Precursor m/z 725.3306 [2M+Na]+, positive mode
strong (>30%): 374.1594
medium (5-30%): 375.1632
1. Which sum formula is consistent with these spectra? C19H21N5O2
2. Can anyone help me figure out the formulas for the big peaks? 374.1594 C19H21N5NaO2+
3. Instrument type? Bruker timsTOF Pro 2
4. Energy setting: 60 eV
5. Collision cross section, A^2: 264.3
